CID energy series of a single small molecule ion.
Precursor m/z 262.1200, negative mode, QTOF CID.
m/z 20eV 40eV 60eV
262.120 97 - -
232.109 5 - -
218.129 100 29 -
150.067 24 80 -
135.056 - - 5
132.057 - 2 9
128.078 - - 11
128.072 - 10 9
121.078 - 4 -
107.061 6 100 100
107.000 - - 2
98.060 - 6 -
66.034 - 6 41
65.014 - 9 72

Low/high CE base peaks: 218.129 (C12H16N3O-) / 107.061 (C6H7N2-).
- Adduct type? [M-H]-
- Assign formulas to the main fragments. 218.129 C12H16N3O-, 150.067 C7H8N3O-, 128.072 C6H10NO2-, 107.061 C6H7N2-, 66.034 C4H4N-, 65.014 C3HN2-
- Formula: C13H17N3O3
- Putative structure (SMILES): CC1(C(=O)O)CCN(C(=O)c2cc(C3CC3)[nH]n2)C1
- Proposed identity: 1-(5-cyclopropyl-1H-pyrazole-3-carbonyl)-3-methylpyrrolidine-3-carboxylic acid
